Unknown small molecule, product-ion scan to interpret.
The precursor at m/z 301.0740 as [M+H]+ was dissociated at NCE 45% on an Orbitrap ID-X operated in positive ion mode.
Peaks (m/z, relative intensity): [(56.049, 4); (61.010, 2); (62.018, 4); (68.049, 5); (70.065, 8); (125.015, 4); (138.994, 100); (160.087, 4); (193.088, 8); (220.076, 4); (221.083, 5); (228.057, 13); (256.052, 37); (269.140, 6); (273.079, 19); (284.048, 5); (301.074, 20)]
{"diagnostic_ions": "125.015 = chlorobenzyl; 70.065 = pyrrolinium (proline/pyrrolidine immonium)", "formula": "C16H13ClN2O2", "rdbe": "11", "groups": "aniline nitrogen, nitrile, benzene ring, pyrrolidine, aryl chloride", "smiles": "N#Cc1c(N2CCCC2)cc(-c2ccc(Cl)cc2)oc1=O"}
